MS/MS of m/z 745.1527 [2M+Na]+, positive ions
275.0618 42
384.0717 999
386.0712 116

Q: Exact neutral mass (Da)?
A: 361.0806
Q: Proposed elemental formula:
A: C18H19NO3S2
Q: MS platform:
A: Bruker timsTOF Pro 2
Q: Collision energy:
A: 40 eV
Q: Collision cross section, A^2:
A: 261.9
